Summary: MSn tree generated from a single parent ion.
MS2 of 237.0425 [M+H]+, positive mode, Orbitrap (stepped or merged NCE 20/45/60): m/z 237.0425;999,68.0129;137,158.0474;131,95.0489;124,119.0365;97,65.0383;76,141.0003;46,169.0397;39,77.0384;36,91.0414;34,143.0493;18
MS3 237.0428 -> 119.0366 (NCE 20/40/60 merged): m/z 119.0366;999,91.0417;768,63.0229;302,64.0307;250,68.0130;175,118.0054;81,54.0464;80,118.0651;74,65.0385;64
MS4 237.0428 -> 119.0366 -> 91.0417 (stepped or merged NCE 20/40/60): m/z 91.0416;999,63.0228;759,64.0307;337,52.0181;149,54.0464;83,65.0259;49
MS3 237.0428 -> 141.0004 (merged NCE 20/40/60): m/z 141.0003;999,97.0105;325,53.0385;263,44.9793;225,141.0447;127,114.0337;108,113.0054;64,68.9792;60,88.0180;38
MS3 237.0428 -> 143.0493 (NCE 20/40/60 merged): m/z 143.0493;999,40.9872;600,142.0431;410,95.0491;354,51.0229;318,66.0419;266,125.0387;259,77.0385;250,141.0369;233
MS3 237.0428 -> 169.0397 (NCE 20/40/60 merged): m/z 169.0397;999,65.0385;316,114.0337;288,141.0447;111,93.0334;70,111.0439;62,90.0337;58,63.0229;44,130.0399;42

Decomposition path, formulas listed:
C11H10ClN2O2+ -(CH5ClO)-> C10H5N2O+
- Which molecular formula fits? C11H9ClN2O2
- What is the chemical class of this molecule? Pyridazines and derivatives
- SMILES: COc1cc(Cl)nn(-c2ccccc2)c1=O
